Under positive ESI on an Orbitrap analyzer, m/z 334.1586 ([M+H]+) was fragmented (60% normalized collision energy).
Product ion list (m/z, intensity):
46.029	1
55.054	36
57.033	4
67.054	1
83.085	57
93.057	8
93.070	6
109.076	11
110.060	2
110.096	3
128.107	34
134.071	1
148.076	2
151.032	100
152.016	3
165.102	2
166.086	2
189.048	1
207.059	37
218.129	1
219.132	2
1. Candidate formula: C17H23N3O2S
2. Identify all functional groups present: amide, aniline nitrogen, benzene ring
3. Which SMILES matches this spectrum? C1CCC(C(=O)NC(=S)Nc2cccc(NC(=O)CC)c2)CC1
